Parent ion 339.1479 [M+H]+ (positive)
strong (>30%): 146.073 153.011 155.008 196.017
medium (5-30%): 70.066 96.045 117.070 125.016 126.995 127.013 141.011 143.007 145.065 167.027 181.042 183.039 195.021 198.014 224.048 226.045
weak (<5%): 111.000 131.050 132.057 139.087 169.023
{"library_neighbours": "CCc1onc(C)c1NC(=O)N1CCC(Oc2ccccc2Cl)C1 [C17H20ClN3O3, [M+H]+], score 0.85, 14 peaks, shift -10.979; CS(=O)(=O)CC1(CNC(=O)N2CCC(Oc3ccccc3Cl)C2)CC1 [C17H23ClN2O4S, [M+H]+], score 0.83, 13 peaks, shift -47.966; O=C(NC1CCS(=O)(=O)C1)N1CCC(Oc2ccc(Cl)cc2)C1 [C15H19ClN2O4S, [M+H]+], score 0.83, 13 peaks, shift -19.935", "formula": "C17H23ClN2O3", "precursor_ion": "C17H24ClN2O3+", "diagnostic_ions": "125.016 = chlorobenzyl; 70.066 = pyrrolinium (proline/pyrrolidine immonium)", "smiles": "C1CCC1(CNC(=O)N1CCC(Oc2ccccc2Cl)C1)OC", "instrument": "Bruker timsTOF Pro 2", "collision_energy": "40 eV", "ccs": "177.1"}
